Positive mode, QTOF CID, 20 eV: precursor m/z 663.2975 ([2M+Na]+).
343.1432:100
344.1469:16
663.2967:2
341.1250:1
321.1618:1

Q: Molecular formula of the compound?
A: C17H21FN2O3
